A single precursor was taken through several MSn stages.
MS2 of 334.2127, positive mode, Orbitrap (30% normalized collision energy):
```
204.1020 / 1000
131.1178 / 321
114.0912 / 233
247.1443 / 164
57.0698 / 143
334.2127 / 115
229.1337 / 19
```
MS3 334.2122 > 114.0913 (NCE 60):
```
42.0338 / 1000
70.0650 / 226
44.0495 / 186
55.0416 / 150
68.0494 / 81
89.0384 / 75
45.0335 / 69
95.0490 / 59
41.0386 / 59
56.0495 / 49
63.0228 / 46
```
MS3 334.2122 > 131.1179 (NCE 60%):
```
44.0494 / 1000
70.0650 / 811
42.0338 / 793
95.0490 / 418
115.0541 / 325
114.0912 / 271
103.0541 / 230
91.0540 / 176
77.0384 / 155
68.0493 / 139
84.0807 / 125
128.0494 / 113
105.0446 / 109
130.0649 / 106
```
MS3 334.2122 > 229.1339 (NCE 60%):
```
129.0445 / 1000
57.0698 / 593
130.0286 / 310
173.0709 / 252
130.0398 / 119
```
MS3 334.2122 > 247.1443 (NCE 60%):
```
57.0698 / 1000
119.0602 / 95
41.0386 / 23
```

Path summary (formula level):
C18H28N3O3+ -(C12H16N2O2)-> C6H12NO+
C18H28N3O3+ -(C12H13NO2)-> C6H15N2O+
C18H28N3O3+ -(C4H11NO2)-> C14H17N2O+
C18H28N3O3+ -(C4H9NO)-> C14H19N2O2+
1. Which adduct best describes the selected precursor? [M+H]+
2. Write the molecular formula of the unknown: C18H27N3O3
3. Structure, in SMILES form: CC(C)(C)C(=O)Nc1ccccc1C(=O)NCCN1CCOCC1
